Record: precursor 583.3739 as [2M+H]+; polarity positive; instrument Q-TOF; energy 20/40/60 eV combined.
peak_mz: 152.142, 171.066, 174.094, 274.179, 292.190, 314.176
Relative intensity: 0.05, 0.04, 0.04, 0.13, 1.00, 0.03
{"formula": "C17H25NO3", "precursor_ion": "C34H51N2O6+", "fragments": "292.190 C17H26NO3+; 274.179 C17H24NO2+; 152.142 C10H18N+", "groups": "amide; alcohol; pyrrolidine; furan", "smiles": "Cc1coc(C)c1C(=O)N1CCCC1C1CCCCC1O"}
